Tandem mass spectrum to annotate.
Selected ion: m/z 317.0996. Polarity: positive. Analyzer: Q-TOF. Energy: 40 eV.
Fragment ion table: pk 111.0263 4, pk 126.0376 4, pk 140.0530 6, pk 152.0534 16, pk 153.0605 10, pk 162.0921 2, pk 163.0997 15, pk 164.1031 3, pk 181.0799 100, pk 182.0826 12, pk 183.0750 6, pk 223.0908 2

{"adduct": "[M+H]+", "neutral_mass": "316.0915", "precursor_ion": "C13H21N2O3S2+", "fragments": "181.0799 C9H13N2S+, 153.0605 C8H11NS+, 152.0534 C8H10NS+, 140.0530 C7H10NS+, 126.0376 C6H8NS+", "formula": "C13H20N2O3S2", "rdbe": "5", "groups": "amide; thiazole", "name": "2-methanesulfonyl-N-methyl-N-(2-methyl-4,5,6,7-tetrahydro-1,3-benzothiazol-7-yl)propanamide", "smiles": "Cc1nc2c(s1)C(N(C)C(=O)C(C)S(C)(=O)=O)CCC2"}
